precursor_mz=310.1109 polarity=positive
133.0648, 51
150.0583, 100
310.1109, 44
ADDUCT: [M+H]+
CANDIDATE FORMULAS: C15H19NO4S (+0.5 ppm), C10H17ClF5N3 (+1.6 ppm), C8H19N7O2S2 (-1.8 ppm), C17H21Cl2N (-4.8 ppm), C16H20FNS2 (+4.9 ppm); 22 CHNOPSFCl formulas within 5 ppm
FORMULA: C15H19NO4S
FRAGMENTS: 150.0583 C5H12NO2S+, 133.0648 C9H9O+
SMILES: CS(=O)(=O)C1CCN(C(=O)Cc2ccc3c(c2)CCO3)C1
INSTRUMENT: Orbitrap ID-X
COLLISION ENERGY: 20% (normalized)
